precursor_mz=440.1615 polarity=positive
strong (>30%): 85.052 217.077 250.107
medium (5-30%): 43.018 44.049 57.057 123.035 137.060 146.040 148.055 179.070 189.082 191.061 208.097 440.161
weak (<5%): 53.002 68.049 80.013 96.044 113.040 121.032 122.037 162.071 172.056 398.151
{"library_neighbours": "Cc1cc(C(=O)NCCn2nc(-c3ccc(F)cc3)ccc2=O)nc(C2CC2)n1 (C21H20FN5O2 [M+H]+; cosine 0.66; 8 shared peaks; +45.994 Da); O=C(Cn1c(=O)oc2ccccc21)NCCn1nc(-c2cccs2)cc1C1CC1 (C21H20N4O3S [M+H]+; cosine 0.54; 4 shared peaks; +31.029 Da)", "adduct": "[M+H]+", "candidate_formulas": "C23H22FN3O5 (-0.3 ppm), C15H26FN5O7S (+1.2 ppm), C19H29F3NO3PS (-3.6 ppm); 102 CHNOPSFCl formulas within 5 ppm", "formula": "C23H22FN3O5", "precursor_ion": "C23H23FN3O5+", "fragments": "250.107 C13H16NO4+, 217.077 C12H10FN2O+, 208.097 C11H14NO3+, 191.061 C10H8FN2O+, 179.070 C10H11O3+, 137.060 C8H9O2+, 85.052 C4H7NO+, 57.057 C3H7N+", "groups": "amide; ketone; methoxy; benzene ring; aryl fluoride", "smiles": "COc1cc(C(C)=O)ccc1OCC(=O)NCCn1nc(-c2ccc(F)cc2)ccc1=O", "instrument": "Orbitrap ID-X, MSn scans merged into one pseudo-MS2", "collision_energy": "NCE 20/30/40/60 merged"}
